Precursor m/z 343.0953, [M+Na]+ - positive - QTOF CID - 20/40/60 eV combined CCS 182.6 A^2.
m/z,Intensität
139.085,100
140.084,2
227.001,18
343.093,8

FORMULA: C13H16N6O2S
NAME: N-methyl-3-[methyl({[5-(pyridin-2-yl)-1,3,4-thiadiazol-2-yl]carbamoyl})amino]propanamide
SMILES: CNC(=O)CCN(C)C(=O)Nc1nnc(-c2ccccn2)s1
